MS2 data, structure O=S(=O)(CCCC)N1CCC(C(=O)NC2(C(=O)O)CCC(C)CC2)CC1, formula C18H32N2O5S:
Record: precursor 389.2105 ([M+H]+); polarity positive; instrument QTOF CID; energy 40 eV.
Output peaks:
112.1127 100, 150.0590 46, 204.1060 37, 84.0813 27, 95.0859 9, 148.0428 7,
232.1012 6, 82.0657 4
